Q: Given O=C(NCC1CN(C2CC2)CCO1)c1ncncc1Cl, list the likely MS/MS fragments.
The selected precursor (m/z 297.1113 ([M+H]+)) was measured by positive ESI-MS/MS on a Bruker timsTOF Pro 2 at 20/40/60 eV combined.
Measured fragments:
Peak: 79.055 / 4 C6H7+
Peak: 84.081 / 4 C5H10N+
Peak: 85.980 / 10
Peak: 94.066 / 4 C6H8N+
Peak: 96.081 / 5 C6H10N+
Peak: 98.061 / 3 C5H8NO+
Peak: 112.113 / 4 C7H14N+
Peak: 112.991 / 19 C4H2ClN2+
Peak: 114.092 / 12 C6H12NO+
Peak: 126.092 / 4 C7H12NO+
Peak: 138.092 / 5 C8H12NO+
Peak: 140.108 / 42 C8H14NO+
Peak: 140.986 / 6 C5H2ClN2O+
Peak: 183.113 / 14 C9H15N2O2+
Peak: 297.112 / 100 C13H18ClN4O2+
Collision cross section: 171.1
